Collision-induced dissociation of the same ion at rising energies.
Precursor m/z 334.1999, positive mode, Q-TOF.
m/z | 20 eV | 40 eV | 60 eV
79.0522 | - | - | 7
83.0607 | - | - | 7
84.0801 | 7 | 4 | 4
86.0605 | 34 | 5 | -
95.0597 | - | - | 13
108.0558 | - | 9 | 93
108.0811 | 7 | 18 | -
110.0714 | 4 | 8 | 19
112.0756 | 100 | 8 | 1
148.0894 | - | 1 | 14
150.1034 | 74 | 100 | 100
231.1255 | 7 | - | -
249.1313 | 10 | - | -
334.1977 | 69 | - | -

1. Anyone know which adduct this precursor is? [M+H]+
2. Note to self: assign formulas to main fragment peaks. 150.1034 C8H12N3+, 148.0894 C8H10N3+, 110.0714 C5H8N3+, 108.0558 C5H6N3+, 86.0605 C4H8NO+
3. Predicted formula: C15H23N7O2
4. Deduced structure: CN(CCO)Cc1cn(C2CCCN(c3cnn(C)c3)C2=O)nn1
